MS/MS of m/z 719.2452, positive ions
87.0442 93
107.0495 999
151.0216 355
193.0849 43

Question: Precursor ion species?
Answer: [2M+H]+
Question: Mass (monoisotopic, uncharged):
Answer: 359.1191
Question: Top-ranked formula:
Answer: C19H21NO4S
Question: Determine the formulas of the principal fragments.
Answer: 151.0216 C8H7OS+; 107.0495 C7H7O+; 87.0442 C4H7O2+
Question: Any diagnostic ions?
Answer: 107.0495 = hydroxybenzyl
Question: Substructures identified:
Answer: carboxylic acid; amide; benzene ring; thiophene
Question: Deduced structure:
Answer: O=C(O)CCCOc1ccc(CNC(=O)c2cc3c(s2)CCC3)cc1
Question: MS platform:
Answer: Bruker timsTOF Pro 2
Question: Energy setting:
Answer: 60 eV
Question: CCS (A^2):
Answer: 261.7
